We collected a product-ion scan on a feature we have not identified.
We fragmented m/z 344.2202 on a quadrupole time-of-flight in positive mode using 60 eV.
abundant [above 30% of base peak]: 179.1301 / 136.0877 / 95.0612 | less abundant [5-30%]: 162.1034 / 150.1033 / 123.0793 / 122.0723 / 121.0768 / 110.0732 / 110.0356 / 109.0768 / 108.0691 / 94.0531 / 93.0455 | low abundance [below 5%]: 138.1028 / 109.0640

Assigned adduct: [M+H]+. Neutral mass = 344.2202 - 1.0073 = 343.2129 Da.
Filtering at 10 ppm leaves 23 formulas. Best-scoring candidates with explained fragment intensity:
C14H26FN7O2 -0.8 ppm, 99%
C15H30N5O2P -2.3 ppm, 96%
C17H25N7O +2.5 ppm, 96%
C14H29N7OS -7.3 ppm, 96%
Tie-break: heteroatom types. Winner C17H25N7O (+2.5 ppm, RDBE 9); runner-up C14H26FN7O2 needs more element kinds.
Assigned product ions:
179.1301 C9H15N4+, loss of C8H11N3O
136.0877 C7H10N3+, loss of C10H16N4O
109.0768 C6H9N2+, loss of C11H17N5O
95.0612 C5H7N2+, loss of C12H19N5O
93.0455 C5H5N2+, loss of C12H21N5O
Matched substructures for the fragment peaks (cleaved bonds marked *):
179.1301 *N1CCN(c2ccnc(C)n2)CC1
136.0877 *Nc1cnn(CC(C)C)c1
95.0612 *c1ccnc(C)n1
93.0455 *c1ccnc(C)n1
The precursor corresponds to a C17H25N7O species with structure Cc1nccc(N2CCN(C(=O)Nc3cnn(CC(C)C)c3)CC2)n1.
